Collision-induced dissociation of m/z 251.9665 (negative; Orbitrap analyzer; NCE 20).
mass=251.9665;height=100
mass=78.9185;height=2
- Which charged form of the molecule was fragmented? [M-H]-
- MolecularFormula: C10H8BrNO2
- What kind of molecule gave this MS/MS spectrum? Organoheterocyclic compounds / Indoles and derivatives
- Output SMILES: COC(=O)c1c[nH]c2ccc(Br)cc12
